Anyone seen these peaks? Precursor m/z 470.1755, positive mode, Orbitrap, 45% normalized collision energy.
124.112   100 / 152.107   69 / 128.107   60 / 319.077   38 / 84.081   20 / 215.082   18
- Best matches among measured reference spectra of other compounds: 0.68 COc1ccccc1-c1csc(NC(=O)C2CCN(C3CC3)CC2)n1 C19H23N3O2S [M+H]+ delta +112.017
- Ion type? [M+H]+
- Candidate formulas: C15H27ClF2N9O2P (+0.1 ppm), C24H25ClFN5O2 (+0.3 ppm), C15H31Cl2F2N5O5 (+2.5 ppm), C23H29ClFNO6 (+3.2 ppm); 126 CHNOPSFCl formulas within 5 ppm
- From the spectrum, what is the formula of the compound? C24H25ClFN5O2
- Which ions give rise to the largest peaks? 319.077 C15H13ClFN4O+; 152.107 C9H14NO+; 124.112 C8H14N+; 84.081 C5H10N+
- What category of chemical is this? Diazanaphthalenes / Benzodiazines
- Exam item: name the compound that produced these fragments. Dacomitinib
- Translate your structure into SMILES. COc1cc2ncnc(Nc3ccc(F)c(Cl)c3)c2cc1NC(=O)C=CCN1CCCCC1
